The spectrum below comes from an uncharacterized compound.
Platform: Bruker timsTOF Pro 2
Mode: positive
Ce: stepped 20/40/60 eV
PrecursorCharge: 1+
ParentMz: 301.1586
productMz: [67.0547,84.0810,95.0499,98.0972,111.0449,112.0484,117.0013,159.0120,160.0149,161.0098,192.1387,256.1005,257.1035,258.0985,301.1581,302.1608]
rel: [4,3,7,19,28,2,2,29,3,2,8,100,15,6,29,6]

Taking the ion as [M+H]+, the neutral mass is 301.1586 - 1.0073 = 300.1513 Da.
Candidate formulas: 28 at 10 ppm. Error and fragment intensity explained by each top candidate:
C12H18F2N6O +1.0 ppm, 74%
C14H24N2O3S +1.9 ppm, 85%
C11H25FN2O4S -1.9 ppm, 84%
C9H25ClN6OS +4.7 ppm, 80%
C14H21FN2O4 +9.3 ppm, 79%
C14H24N2O3S is favoured by the fragmentation data (+1.9 ppm; RDBE 4).
Top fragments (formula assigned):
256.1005 C12H18NO3S+, loss of dimethylamine or ethylamine (C2H7N)
159.0120 C6H7O3S+, loss of C8H18N2
98.0972 C6H12N+, loss of C8H13NO3S
95.0499 C6H7O+, loss of C8H18N2O2S
67.0547 C5H7+, loss of C9H18N2O3S
Formula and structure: C14H24N2O3S; CCNCC1CCN(S(=O)(=O)c2cc(C)oc2C)CC1
